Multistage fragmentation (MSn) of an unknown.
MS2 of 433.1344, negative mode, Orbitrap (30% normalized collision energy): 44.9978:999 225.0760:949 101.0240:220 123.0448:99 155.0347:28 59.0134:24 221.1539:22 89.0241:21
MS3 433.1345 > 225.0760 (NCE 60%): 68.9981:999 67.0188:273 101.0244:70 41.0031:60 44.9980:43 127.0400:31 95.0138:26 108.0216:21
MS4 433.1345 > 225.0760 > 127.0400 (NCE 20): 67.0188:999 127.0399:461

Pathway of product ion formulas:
C18H25O12- -(C7H12O7)-> C11H13O5- -(C5H6O2)-> C6H7O3-
{"adduct": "[M+HCOO]-", "formula": "C17H24O10", "np_class": "Terpenoids / Monoterpenoids / Iridoids monoterpenoids", "smiles": "COC(=O)C1=COC(OC2OC(CO)C(O)C(O)C2O)C2C(C)C(=O)CC12", "name": "7-Ketologanin", "reported_from": "Lonicera caerulea, Lonicera tatarica"}
